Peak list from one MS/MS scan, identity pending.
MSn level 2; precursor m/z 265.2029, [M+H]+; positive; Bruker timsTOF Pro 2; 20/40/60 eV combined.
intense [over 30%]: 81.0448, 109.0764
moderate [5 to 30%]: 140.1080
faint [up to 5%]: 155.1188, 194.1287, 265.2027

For [M+H]+ the neutral molecule weighs 265.2029 - 1.0073 = 264.1956.
We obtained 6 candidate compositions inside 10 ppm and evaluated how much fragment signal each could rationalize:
C14H24N4O +2.3 ppm, 100%
C12H29N2O2P -3.9 ppm, 1%
C7H21FN10 +8.2 ppm, 1%
Under C14H24N4O, m/z 140.1080 reads as C8H14NO+; under C7H21FN10 it has no valid formula.
The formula C14H24N4O best accounts for the observed fragments, at +2.3 ppm and RDBE 5.
The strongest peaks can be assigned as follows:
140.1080 C8H14NO+, loss of C6H11N3
109.0764 C6H9N2+, loss of C8H16N2O
81.0448 C4H5N2+, loss of C10H20N2O
Explained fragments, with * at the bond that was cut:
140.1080 *CCN(CC(*)(C)C)C(C)=O
109.0764 *Cc1ccnn1CC
Match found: C14H24N4O / CCn1nccc1CN1CCN(C(C)=O)CC1(C)C
